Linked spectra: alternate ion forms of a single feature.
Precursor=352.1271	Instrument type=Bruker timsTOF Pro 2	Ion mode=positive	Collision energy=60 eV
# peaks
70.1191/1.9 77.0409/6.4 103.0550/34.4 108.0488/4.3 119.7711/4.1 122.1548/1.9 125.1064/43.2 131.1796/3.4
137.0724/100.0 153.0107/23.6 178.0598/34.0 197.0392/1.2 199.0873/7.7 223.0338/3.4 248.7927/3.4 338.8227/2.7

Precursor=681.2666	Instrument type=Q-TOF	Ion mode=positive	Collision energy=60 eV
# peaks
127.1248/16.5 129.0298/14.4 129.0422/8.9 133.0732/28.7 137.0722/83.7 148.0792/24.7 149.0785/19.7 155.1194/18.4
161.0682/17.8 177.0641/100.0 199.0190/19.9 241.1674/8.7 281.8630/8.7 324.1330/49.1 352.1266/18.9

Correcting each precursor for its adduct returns 329.1379 from 352.1271 as [M+Na]+, 329.1387 from 681.2666 as [2M+Na]+.
Formula:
C17H19N3O4
Main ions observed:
from the [2M+Na]+ precursor, 352.1266 C17H19N3NaO4+; 324.1330 C16H19N3NaO3+; 161.0682 C7H10N2NaO+; 137.0722 C7H9N2O+; 133.0732 C6H10N2Na+
Predicted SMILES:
Cc1nn(C)c(C)c1C(=O)N1CCOc2ccccc2C1C(=O)O
